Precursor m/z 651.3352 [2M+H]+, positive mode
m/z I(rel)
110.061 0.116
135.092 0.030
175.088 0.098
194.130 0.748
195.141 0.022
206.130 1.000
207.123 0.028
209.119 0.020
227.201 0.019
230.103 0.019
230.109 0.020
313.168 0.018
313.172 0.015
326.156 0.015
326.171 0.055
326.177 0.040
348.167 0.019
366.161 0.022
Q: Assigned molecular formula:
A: C16H19N7O
Q: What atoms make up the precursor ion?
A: C32H39N14O2+
Q: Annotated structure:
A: n1ccnc(C#N)c1NCC1CC(=O)N(C)C1c1cnn(C)c1C
Q: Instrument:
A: Bruker timsTOF Pro 2
Q: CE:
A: 40 eV
Q: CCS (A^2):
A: 256.8
